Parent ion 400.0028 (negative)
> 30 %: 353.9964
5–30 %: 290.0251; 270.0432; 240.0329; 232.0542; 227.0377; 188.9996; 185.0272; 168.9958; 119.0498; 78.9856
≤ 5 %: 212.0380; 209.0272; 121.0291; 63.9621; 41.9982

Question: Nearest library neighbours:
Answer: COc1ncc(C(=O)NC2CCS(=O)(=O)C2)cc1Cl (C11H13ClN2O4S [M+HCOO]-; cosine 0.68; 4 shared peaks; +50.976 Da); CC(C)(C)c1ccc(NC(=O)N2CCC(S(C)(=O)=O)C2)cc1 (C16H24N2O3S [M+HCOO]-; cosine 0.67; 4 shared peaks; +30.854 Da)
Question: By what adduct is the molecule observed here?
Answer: [M+HCOO]-
Question: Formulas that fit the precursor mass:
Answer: C12H15Cl2NO5S (-0.6 ppm), C11H7ClFN7O2S (-2.4 ppm), C12H11ClN5O2PS (-3.8 ppm); 62 CHNOPSFCl formulas within 5 ppm
Question: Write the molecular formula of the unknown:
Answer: C12H15Cl2NO5S
Question: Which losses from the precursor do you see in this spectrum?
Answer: CH2O2 (formic acid from the adduct) to 353.9964
Question: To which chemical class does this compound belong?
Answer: Benzenoids > Benzene and substituted derivatives > Benzenesulfonyl compounds
Question: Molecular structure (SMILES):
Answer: CS(=O)(=O)c1ccc(C(O)C(CO)NC(=O)C(Cl)Cl)cc1
Question: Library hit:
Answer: thiamphenicol
Question: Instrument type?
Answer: Orbitrap ID-X, MSn scans merged into one pseudo-MS2
Question: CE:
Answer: stepped or merged NCE 15/20/40/60
